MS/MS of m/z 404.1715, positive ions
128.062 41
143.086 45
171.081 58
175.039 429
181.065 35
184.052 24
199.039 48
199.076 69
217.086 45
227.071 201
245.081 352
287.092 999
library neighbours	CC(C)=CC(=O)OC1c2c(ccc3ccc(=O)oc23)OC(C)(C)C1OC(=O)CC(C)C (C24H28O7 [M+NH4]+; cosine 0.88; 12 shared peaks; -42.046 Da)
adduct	[M+NH4]+
formula	C21H22O7
precursor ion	C21H26NO7+
groups	ester, benzene ring
smiles	CC=C(C)C(=O)OC1c2c(ccc3ccc(=O)oc23)OC(C)(C)C1OC(C)=O
reported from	Peucedanum japonicum, Seseli gummiferum, Seseli cuneifolium, Angelica keiskei, among others
instrument	Orbitrap ID-X
collision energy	stepped or merged NCE 15/20/60
